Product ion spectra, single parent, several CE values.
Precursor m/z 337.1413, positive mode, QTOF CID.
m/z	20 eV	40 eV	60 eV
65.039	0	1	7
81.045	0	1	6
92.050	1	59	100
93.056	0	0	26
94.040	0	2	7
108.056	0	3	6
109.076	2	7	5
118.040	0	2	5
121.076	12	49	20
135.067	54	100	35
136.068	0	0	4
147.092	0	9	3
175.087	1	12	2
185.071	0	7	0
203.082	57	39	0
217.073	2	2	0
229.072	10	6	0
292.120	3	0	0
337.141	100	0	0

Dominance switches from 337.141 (C17H17N6O2+) to 92.050 (C6H6N+) across the collision energy range.
adduct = [M+H]+
fragments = 203.082 C11H11N2O2+, 175.087 C10H11N2O+, 135.067 C6H7N4+, 121.076 C7H9N2+, 92.050 C6H6N+
formula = C17H16N6O2
smiles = O=C(Nc1ccnc2ccnn12)C1CC(=O)N(Cc2ccccn2)C1
